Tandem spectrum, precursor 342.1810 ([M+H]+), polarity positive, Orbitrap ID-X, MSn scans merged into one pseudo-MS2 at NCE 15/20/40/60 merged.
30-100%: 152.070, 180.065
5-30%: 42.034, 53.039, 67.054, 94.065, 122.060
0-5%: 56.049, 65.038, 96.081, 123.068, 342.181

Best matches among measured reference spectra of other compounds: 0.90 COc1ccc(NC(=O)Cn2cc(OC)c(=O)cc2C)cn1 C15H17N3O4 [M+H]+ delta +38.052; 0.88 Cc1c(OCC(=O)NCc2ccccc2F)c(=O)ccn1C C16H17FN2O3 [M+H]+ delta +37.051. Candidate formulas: C19H23N3O3 (-0.6 ppm), C11H25ClFN7O2 (-1.5 ppm), C12H23N9OS (-2.6 ppm), C14H26F3N3OS (-3.4 ppm), C12H20FN9O2 (+3.9 ppm); 19 CHNOPSFCl formulas within 5 ppm. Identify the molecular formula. C19H23N3O3. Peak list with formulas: 180.065 C9H10NO3+; 152.070 C8H10NO2+; 53.039 C4H5+. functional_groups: amide; methoxy; aniline nitrogen; benzene ring; pyridine; piperazine. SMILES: COc1cn(CC(=O)N2CCN(c3ccccc3)CC2)c(C)cc1=O.
